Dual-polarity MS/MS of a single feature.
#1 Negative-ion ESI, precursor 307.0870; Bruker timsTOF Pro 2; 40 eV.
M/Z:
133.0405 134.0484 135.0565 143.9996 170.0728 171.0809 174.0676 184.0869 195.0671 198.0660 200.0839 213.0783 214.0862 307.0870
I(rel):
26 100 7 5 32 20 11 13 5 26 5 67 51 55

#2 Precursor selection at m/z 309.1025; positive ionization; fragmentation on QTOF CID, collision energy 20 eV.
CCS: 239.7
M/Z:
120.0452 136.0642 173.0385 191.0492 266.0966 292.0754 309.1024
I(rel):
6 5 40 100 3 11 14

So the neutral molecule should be 308.0943 from 307.0870 as [M-H]-, 308.0952 from 309.1025 as [M+H]+.
{"formula": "C13H16N4O3S", "fragments": "from the [M+H]+ precursor, 292.0754 C13H14N3O3S+, 266.0966 C12H16N3O2S+, 173.0385 C6H9N2O2S+, 136.0642 C7H8N2O+, 120.0452 C7H6NO+", "smiles": "S(=O)(=O)(Nc1ccc(C(N)=O)cc1)c1cn(CC)c(C)n1"}
